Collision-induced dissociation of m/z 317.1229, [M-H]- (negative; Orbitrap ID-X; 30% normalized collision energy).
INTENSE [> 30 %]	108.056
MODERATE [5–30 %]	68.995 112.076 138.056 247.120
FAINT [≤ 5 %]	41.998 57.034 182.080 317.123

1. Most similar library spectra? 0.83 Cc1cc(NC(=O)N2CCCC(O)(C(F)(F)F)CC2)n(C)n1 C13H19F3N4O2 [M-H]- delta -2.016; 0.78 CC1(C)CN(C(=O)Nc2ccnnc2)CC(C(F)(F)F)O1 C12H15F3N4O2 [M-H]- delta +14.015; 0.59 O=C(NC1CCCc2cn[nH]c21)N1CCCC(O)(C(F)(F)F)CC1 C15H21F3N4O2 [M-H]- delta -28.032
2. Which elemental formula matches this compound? C13H17F3N4O2
3. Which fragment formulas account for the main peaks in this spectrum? 247.120 C12H15N4O2-; 138.056 C7H8NO2-; 112.076 C6H10NO-; 108.056 C5H6N3-; 68.995 CF3-; 57.034 C3H5O-; 41.998 CNO-
4. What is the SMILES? FC(F)(F)C1(O)CCCN(C(=O)Nc2ccnc(C)n2)CC1
